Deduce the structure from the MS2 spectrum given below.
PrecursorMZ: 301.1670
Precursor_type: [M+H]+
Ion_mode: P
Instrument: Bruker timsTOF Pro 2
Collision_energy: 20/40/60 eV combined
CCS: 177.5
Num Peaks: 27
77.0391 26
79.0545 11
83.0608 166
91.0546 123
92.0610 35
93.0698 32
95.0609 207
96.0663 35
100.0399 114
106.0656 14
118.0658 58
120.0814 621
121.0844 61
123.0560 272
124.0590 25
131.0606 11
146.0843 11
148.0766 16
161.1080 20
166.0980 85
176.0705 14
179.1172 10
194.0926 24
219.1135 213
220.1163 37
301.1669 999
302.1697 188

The [M+H]+ assignment implies a neutral mass of 301.1670 - 1.0073 = 300.1597 Da.
My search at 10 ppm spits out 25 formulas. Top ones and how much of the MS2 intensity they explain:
C13H21FN4O3 -0.2 ppm, 74%
C16H20N4O2 +3.7 ppm, 83%
C11H21ClN8 +6.5 ppm, 74%
C13H24N4O2S -7.6 ppm, 74%
Result: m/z 100.0399 explained (C4H6NO2+, C16H20N4O2); not explained (C11H21ClN8).
Final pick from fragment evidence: C16H20N4O2, at +3.7 ppm, RDBE 9.
With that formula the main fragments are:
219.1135 C12H15N2O2+, loss of C4H6N2
123.0560 C6H7N2O+, loss of C10H14N2O
120.0814 C8H10N+, loss of C8H11N3O2
95.0609 C5H7N2+, loss of C11H14N2O2
83.0608 C4H7N2+, loss of C12H14N2O2
Portions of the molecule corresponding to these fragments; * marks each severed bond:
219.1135 *CC(=O)N(C)CC(=O)Nc1ccc(C)cc1
123.0560 *C(=O)Cn1ccnc1C
95.0609 *Cn1ccnc1C
83.0608 *n1ccnc1C
These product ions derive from Cc1ccc(NC(=O)CN(C)C(=O)Cn2ccnc2C)cc1, molecular formula C16H20N4O2.
